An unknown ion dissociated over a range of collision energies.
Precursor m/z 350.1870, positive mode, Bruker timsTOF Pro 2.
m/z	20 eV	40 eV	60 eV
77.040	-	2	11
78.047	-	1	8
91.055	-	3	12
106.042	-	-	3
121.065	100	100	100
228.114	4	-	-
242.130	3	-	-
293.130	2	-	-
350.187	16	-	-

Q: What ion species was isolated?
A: [M+H]+
Q: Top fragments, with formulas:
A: 121.065 C8H9O+; 91.055 C7H7+; 77.040 C6H5+
Q: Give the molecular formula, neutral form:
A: C21H23N3O2
Q: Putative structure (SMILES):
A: c1cc(OC)ccc1CN(CC=C)Cc1cc(=O)n2cc(C)ccc2n1
